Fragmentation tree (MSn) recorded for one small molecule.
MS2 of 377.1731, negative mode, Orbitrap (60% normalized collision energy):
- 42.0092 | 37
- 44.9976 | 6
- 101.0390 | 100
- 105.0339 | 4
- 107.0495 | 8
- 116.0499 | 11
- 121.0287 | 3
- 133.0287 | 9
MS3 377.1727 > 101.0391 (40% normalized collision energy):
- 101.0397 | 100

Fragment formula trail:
C20H21N6O2- -(C12H16N6O2)-> C8H5-
Question: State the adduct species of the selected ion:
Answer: [M-H]-
Question: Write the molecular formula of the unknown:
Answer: C20H22N6O2
Question: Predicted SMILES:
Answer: c1cccc(COC(=O)N2CCN(C(c3ccccc3)c3nn[nH]n3)CC2)c1
Question: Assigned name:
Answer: Benzyl 4-(phenyl(1H-tetrazol-5-yl)methyl)piperazine-1-carboxylate
